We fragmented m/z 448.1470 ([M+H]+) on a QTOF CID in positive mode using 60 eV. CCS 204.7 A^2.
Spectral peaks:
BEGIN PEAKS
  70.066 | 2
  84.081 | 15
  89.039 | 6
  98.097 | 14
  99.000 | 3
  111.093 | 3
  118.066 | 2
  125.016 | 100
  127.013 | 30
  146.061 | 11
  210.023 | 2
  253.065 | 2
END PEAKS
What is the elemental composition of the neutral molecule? C22H26ClN3O3S
Name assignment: N-[(4-chlorophenyl)methyl]-1-oxo-N-[2-(pyrrolidin-1-yl)ethyl]-1,2,3,4-tetrahydroisoquinoline-7-sulfonamide
Which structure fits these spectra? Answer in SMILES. O=C1NCCc2ccc(S(=O)(=O)N(CCN3CCCC3)Cc3ccc(Cl)cc3)cc21
